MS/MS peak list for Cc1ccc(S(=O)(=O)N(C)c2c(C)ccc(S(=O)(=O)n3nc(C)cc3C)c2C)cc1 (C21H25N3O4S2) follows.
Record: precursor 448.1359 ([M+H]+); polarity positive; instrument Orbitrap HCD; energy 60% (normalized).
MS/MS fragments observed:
| m/z | rel. int. |
|---|---|
| 67.0540 | 7 |
| 95.0489 | 6 |
| 111.0261 | 15 |
| 121.0885 | 18 |
| 132.0807 | 18 |
| 133.0886 | 7 |
| 139.0212 | 100 |
| 150.0914 | 6 |
